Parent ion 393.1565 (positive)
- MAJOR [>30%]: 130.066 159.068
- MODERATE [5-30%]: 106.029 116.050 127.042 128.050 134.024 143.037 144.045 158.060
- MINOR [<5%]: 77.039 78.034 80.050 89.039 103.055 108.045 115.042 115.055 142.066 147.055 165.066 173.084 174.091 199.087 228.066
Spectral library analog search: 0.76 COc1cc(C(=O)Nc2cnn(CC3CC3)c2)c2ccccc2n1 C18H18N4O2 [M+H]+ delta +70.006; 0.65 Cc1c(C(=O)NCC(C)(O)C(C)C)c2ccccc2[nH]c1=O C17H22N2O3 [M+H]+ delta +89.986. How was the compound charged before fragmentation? [M+H]+. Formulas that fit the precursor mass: C21H20N4O4 (+2.0 ppm), C12H30FN4O3PS2 (+2.9 ppm), C12H23F3N4O7 (-6.8 ppm), C13H27F2N2O7P (-8.1 ppm), C19H25F4O2P (-9.2 ppm); 139 CHNOPSFCl formulas within 10 ppm. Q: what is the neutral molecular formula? C21H20N4O4. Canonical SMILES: CNC(=O)c1ncoc1C1C2CC1N(C(=O)c1cc(OC)nc3ccccc13)C2. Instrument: Bruker timsTOF Pro 2. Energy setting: 60 eV. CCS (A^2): 184.6.
